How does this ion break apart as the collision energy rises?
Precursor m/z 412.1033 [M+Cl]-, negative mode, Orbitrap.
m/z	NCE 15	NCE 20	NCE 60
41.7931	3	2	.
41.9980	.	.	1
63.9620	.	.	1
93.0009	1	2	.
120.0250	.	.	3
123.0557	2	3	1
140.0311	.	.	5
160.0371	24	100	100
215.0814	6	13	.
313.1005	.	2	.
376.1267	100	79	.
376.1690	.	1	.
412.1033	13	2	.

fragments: 376.1267 C19H17F3N3O2-
formula: C19H18F3N3O2
smiles: O=C(NCC1CC(=O)N(c2ccccc2)C1)Nc1ccccc1C(F)(F)F
